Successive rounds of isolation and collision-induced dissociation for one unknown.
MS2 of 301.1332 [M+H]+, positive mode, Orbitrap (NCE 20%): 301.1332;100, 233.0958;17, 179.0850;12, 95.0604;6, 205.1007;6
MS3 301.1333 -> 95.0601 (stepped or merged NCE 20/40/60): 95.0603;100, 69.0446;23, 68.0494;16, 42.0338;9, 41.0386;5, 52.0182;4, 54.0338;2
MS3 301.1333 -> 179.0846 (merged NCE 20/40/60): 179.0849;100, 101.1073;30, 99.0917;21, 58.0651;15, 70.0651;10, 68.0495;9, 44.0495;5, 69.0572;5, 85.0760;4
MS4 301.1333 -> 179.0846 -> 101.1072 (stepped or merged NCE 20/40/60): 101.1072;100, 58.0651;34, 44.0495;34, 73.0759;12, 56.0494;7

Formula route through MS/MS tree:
C12H21N4O3S+ -(C7H14N2O3S)-> C5H7N2+
C12H21N4O3S+ -(C6H6N2O)-> C6H15N2O2S+ -(CH2O2S)-> C5H13N2+
Top-ranked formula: C12H20N4O3S. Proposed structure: CC(C(=O)N1CCCN(S(C)(=O)=O)CC1)n1cccn1.
